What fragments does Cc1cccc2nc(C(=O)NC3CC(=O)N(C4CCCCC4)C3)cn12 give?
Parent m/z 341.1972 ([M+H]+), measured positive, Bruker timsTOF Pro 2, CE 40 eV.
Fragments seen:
30-100%: 84.0445 [C4H6NO+] 159.0556 [C9H7N2O+]
5-30%: 131.0607 [C8H7N2+] 166.1230 [C10H16NO+] 176.0822 [C9H10N3O+]
0-5%: 177.0665
CCS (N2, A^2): 193.6
